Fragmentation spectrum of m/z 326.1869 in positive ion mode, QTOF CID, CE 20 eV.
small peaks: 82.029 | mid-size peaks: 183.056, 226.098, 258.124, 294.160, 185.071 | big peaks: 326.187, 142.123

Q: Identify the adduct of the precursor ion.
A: [M+H]+
Q: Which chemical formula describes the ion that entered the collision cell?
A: C19H24N3O2+
Q: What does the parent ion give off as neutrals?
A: CH4O (methanol) to 294.160
Q: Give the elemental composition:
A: C19H23N3O2
Q: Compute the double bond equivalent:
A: 10
Q: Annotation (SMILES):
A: COCCN(C(=O)c1cnc(-c2ccccc2)nc1)C1CCCC1
